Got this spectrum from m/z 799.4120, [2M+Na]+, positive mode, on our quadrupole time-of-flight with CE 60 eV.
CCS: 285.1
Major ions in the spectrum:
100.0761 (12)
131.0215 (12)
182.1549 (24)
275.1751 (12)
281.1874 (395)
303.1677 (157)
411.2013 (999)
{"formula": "C20H28N4O4", "groups": "amide, tertiary amine, piperidine, morpholine, furan", "smiles": "C1COCCN1CCC1CCN(C(=O)CCc2nc(-c3ccco3)no2)CC1"}
